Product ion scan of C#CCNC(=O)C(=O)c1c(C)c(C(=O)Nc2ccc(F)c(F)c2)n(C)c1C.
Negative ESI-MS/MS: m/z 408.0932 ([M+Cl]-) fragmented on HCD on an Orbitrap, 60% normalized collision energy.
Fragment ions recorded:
mass/charge, rel. int.
41.9981, 25
52.0189, 3
80.0137, 3
82.0293, 5
106.0661, 3
108.0814, 13
120.0815, 3
128.0312, 72
134.0044, 5
136.0770, 2
145.0526, 2
146.0609, 8
147.0320, 4
154.0105, 64
159.0689, 3
160.0763, 2
175.0638, 4
247.0680, 3
263.0990, 100
275.0992, 5
